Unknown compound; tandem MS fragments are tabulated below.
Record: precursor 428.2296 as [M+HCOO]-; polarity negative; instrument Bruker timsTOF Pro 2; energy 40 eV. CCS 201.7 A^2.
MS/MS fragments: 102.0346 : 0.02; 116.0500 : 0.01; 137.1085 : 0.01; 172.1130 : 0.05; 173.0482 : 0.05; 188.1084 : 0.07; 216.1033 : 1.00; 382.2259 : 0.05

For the [M+HCOO]- case the neutral comes to 428.2296 - 44.9982 = 383.2314 Da.
Of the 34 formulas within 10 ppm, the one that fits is C21H29N5O2 (-1.9 ppm, RDBE 10).
How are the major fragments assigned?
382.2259 C21H28N5O2-, loss of formic acid from the adduct (CH2O2)
216.1033 C13H14NO2-, loss of C9H16N4O2
188.1084 C12H14NO-, loss of C10H16N4O3
172.1130 C12H14N-, loss of C10H16N4O4
Possible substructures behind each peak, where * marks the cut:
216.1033 *C(=O)C(NC(=O)CC(C)C)c1ccccc1
188.1084 *C(NC(=O)CC(C)C)c1ccccc1
ID: C1CC(Cn2ccnn2)CCN1C(=O)C(NC(=O)CC(C)C)c1ccccc1  FORMULA: C21H29N5O2
